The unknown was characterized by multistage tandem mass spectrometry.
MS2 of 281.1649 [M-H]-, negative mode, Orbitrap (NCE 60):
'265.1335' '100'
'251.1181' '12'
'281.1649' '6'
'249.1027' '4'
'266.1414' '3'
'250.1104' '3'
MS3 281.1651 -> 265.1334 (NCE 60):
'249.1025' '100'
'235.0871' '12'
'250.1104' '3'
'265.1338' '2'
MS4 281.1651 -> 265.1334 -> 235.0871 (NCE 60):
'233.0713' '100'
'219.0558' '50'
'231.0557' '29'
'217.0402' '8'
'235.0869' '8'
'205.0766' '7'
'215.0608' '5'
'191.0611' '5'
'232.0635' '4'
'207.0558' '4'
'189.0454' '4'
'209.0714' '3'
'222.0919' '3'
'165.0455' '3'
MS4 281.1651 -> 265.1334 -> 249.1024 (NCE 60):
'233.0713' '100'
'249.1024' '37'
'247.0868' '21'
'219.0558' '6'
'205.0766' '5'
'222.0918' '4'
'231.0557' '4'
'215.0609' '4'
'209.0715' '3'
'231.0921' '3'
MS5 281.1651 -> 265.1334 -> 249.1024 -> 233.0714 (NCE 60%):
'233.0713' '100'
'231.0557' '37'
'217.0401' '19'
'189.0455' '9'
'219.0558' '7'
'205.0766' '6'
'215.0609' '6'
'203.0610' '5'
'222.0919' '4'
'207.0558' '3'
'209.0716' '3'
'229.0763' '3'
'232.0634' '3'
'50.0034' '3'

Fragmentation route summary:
C18H21N2O- -(CH4)-> C17H17N2O- -(C2H6)-> C15H11N2O-
C18H21N2O- -(CH4)-> C17H17N2O- -(CH4)-> C16H13N2O- -(CH4)-> C15H9N2O-
Which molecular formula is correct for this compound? C18H22N2O
Likely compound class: Benzenoids > Benzene and substituted derivatives > Phenylpropanes
Structure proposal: CC(C)(C)c1cc(C=C(C#N)C#N)cc(C(C)(C)C)c1O
Known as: Malonoben
